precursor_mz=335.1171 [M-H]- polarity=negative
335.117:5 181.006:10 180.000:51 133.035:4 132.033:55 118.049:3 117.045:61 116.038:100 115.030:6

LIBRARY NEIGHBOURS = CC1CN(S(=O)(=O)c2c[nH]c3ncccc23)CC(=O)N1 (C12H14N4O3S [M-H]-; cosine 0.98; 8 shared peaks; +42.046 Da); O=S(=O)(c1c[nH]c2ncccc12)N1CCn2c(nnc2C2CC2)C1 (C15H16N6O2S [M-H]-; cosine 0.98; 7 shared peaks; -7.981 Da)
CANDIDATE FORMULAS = C15H20N4O3S (-3.7 ppm), C11H22ClN6O2P (+4.0 ppm), C23H16N2O (-5.6 ppm), C17H24Cl2F2 (+6.1 ppm), C18H16N4O3 (+6.4 ppm); 64 CHNOPSFCl formulas within 10 ppm
FORMULA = C15H20N4O3S
FRAGMENTS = 180.000 C7H4N2O2S-, 117.045 C7H5N2-, 116.038 C7H4N2-, 115.030 C7H3N2-
SMILES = CC(C)CC1C(=O)NCCN1S(=O)(=O)c1c[nH]c2ncccc12
INSTRUMENT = Bruker timsTOF Pro 2
COLLISION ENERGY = 40 eV
CCS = 184.1
